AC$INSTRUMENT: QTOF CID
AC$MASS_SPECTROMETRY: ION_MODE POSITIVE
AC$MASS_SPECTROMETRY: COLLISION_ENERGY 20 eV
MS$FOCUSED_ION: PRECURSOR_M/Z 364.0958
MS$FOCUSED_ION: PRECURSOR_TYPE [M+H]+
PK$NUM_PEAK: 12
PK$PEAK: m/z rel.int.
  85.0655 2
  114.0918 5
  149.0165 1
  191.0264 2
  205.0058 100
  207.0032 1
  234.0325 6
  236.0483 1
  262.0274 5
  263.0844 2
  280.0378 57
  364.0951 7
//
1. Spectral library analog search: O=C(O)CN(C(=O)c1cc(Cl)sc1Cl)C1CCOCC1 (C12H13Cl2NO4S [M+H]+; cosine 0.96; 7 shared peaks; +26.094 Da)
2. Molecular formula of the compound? C18H18ClNO5
3. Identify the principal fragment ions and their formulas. 280.0378 C13H11ClNO4+, 234.0325 C12H9ClNO2+, 205.0058 C11H6ClO2+
4. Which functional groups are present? carboxylic acid, amide, benzene ring, furan, aryl chloride
5. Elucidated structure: O=C(O)CN(C(=O)c1ccc(-c2ccccc2Cl)o1)C1CCOCC1
